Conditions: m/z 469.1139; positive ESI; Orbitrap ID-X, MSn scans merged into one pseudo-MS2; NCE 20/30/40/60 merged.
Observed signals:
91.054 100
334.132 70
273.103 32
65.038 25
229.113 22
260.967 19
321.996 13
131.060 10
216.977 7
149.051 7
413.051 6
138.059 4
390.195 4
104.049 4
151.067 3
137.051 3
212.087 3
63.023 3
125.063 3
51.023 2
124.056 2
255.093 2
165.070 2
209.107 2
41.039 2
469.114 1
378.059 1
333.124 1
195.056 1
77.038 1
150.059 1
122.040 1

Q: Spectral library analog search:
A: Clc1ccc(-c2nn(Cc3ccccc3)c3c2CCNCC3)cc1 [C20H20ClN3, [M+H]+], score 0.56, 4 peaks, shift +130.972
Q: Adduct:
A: [M+H]+
Q: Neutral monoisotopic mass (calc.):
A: 468.1060
Q: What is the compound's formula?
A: C21H26BrFN2O4
Q: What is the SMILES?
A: CC(C)(C)OC(=O)Nc1cc(Br)c(NCC(O)COCc2ccccc2)cc1F
Q: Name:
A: (R)-tert-butyl (4-((3-(benzyloxy)-2-hydroxypropyl)aMino)-5-broMo-2-fluorophenyl)carbaMate
